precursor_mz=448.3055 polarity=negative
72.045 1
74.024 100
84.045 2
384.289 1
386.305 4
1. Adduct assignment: [M-H]-
2. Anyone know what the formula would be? C26H43NO5
3. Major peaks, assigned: 386.305 C25H40NO2-; 74.024 C2H4NO2-
4. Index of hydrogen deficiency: 6
5. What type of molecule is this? Steroids and steroid derivatives / Bile acids, alcohols and derivatives
6. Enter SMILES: CC(CCC(=O)NCC(=O)O)C1CCC2C3C(O)CC4CC(O)CCC4(C)C3CCC12C
7. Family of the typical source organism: Hominidae
8. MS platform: Orbitrap ID-X
9. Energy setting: 60% (normalized)
